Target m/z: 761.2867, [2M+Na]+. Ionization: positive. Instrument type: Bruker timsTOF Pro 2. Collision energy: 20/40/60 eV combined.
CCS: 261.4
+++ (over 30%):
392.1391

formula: C20H20FN3O3
